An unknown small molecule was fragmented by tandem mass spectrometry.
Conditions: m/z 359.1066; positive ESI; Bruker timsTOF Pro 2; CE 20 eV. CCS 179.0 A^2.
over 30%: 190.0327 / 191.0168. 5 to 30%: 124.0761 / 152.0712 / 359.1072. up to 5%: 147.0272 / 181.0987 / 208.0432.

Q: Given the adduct [M+H]+, what is the neutral mass? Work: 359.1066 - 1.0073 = 358.0993 Da.
Formula: C18H18N2O4S, +1.7 ppm, RDBE 11 (one of 117 candidates at 10 ppm).
Here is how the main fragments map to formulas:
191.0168 C10H7O2S+, loss of C8H12N2O2
190.0327 C10H8NOS+, loss of C8H11NO3
152.0712 C8H10NO2+, loss of C10H9NO2S
124.0761 C7H10NO+, loss of C11H9NO3S
Confirmed: Cc1noc(C)c1C(C)C(=O)NCc1c(C(=O)O)sc2ccccc12 (C18H18N2O4S).
